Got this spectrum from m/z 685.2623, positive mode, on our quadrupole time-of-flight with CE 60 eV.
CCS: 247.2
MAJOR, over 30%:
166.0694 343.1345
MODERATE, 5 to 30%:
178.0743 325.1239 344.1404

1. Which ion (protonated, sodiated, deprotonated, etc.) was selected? [2M+H]+
2. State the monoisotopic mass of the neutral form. 342.1263
3. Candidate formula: C16H18N6OS
4. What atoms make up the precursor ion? C32H37N12O2S2+
5. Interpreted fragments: 343.1345 C16H19N6OS+, 325.1239 C16H17N6S+, 166.0694 C9H12NS+
6. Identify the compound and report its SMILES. c1(CCNC(=O)c2nc3nccc(C)n3n2)nc2c(s1)CCCC2
